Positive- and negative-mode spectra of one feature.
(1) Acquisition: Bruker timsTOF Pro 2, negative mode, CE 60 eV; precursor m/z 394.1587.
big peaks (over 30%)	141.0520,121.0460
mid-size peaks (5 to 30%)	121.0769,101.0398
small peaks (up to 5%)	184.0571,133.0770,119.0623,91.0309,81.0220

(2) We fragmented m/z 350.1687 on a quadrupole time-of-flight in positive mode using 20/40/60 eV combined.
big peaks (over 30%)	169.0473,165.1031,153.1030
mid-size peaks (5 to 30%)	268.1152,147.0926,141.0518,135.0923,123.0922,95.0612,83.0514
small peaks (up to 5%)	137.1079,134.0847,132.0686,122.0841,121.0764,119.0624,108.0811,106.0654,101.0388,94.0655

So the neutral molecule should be 349.1605 from 394.1587 as [M+HCOO]-; 349.1614 from 350.1687 as [M+H]+.
MolecularFormula: C18H21F2N3O2
Q: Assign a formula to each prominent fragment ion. from the [M+HCOO]- precursor, 141.0520 C8H7F2-; 121.0769 C7H9N2-; 121.0460 C8H6F-; 101.0398 C8H5-
Please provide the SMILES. Cn1cc(C2OCCC2CNC(=O)c2ccc(C(C)(F)F)cc2)cn1
Compound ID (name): rac-4-(1,1-difluoroethyl)-N-{[(2R,3S)-2-(1-methyl-1H-pyrazol-4-yl)oxolan-3-yl]methyl}benzamide
